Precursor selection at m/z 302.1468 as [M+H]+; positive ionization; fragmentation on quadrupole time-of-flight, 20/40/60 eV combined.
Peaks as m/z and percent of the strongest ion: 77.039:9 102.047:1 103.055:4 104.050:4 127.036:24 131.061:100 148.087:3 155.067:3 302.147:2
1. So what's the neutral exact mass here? 301.1391
2. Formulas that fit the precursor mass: C8H20FN5O6 (-0.8 ppm), C12H15N9O (-1.4 ppm), C17H17F2N3 (+1.6 ppm), C11H19N5O5 (+3.0 ppm), C10H22F2N3O3P (+9.4 ppm); 29 CHNOPSFCl formulas within 10 ppm
3. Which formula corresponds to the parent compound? C17H17F2N3
4. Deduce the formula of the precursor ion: C17H18F2N3+
5. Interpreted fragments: 131.061 C8H7N2+, 127.036 C7H5F2+, 77.039 C6H5+
6. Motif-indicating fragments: 77.039 = phenyl
7. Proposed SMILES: CCC(NCc1ccc2cn[nH]c2c1)c1cc(F)ccc1F
8. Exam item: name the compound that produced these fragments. [1-(2,5-difluorophenyl)propyl][(1H-indazol-6-yl)methyl]amine
